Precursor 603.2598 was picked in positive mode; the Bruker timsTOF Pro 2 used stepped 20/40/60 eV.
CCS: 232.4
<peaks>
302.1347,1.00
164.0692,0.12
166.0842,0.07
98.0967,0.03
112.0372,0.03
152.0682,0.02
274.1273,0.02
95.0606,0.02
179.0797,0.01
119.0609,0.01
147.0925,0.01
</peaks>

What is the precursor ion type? [2M+H]+. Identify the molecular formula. C11H14F3N7. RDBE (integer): 7. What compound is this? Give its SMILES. FC(F)(F)CN1CCC(CNc2ccc3nnnn3n2)C1. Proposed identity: N-{[1-(2,2,2-trifluoroethyl)pyrrolidin-3-yl]methyl}-[1,2,3,4]tetrazolo[1,5-b]pyridazin-6-amine.
